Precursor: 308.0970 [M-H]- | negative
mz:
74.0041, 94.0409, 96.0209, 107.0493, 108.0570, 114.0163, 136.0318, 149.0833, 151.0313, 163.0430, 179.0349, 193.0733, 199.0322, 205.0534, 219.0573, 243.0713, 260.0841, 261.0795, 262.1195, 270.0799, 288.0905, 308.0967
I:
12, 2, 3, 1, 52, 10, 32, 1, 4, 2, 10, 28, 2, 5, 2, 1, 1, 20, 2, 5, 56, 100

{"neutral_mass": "309.1037", "formula": "C13H13F2N5O2", "fragments": "288.0905 C13H11FN5O2-, 270.0799 C13H9FN5O-, 261.0795 C12H10FN4O2-, 193.0733 C8H9N4O2-, 151.0313 C7H4FN2O-, 114.0163 C5H2F2N-, 108.0570 C5H6N3-, 74.0041 C5N-", "groups": "amide; pyridine; aryl fluoride", "smiles": "O=C(NCC1CCC(c2ncn[nH]2)O1)c1ncc(F)cc1F", "instrument": "Bruker timsTOF Pro 2", "collision_energy": "stepped 20/40/60 eV", "ccs": "163.2"}
